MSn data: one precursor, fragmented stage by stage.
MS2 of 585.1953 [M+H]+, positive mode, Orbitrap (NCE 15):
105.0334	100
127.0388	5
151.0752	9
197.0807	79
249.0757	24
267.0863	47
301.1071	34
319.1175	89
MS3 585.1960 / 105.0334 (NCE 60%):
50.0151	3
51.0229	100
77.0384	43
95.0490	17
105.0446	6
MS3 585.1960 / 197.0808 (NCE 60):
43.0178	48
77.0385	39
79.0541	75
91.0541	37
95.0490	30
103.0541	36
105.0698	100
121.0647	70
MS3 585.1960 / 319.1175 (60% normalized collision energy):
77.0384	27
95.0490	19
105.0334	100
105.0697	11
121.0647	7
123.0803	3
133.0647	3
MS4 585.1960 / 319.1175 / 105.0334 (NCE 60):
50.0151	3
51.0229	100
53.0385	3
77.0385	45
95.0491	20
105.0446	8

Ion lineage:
C30H33O12+, minus C23H28O11 gives C7H5O+
C30H33O12+, minus C20H20O8 gives C10H13O4+
C30H33O12+, minus C13H14O6 gives C17H19O6+, minus C10H14O5 gives C7H5O+
Top-ranked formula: C30H32O12. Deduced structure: CC12CC(O)C3CC1(OC1OC(COC(=O)c4ccccc4)C(O)C(O)C1O)C3(COC(=O)c1ccccc1)C(=O)O2. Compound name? Benzoylalbiflorin.
